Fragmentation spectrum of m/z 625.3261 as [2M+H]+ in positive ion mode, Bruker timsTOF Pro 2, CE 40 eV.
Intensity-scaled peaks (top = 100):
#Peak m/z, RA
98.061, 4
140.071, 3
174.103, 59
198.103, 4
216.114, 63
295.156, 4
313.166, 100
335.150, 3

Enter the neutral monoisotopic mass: 312.1586
Identify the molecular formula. C17H20N4O2
Major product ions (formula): 313.166 C17H21N4O2+; 295.156 C17H19N4O+; 216.114 C12H14N3O+; 198.103 C12H12N3+; 174.103 C10H12N3+; 140.071 C7H10NO2+; 98.061 C5H8NO+
What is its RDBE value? 10
Annotated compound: N-[1-(4-methylphenyl)-1H-pyrazol-3-yl]-2-(6-oxopiperidin-2-yl)acetamide
In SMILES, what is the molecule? Cc1ccc(-n2ccc(NC(=O)CC3CCCC(=O)N3)n2)cc1
